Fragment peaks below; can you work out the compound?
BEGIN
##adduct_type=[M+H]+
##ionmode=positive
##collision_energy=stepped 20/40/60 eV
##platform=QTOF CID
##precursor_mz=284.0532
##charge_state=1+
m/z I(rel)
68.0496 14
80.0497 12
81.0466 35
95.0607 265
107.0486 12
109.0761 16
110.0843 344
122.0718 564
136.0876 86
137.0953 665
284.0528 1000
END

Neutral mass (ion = [M+H]+): 284.0532 - 1.0073 = 283.0459 Da.
How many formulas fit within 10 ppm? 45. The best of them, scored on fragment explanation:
C10H13Cl2F2N3 +1.6 ppm, 100%
C11H13N3O2S2 +3.6 ppm, 100%
C9H10N5O4P -3.9 ppm, 100%
Coverage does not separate C11H13N3O2S2 from C10H13Cl2F2N3; the formula is C11H13N3O2S2 (+3.6 ppm, RDBE 7).
The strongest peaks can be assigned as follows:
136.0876 C7H10N3+, loss of C4H4O2S2
122.0718 C6H8N3+, loss of C5H6O2S2
95.0607 C5H7N2+, loss of C6H7NO2S2
Which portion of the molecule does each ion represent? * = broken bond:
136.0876 *Nc1ccc(N(C)C)nc1
95.0607 *Nc1ccc(*)nc1
Answer: C11H13N3O2S2, CN(C)c1ccc(NS(=O)(=O)c2cccs2)cn1
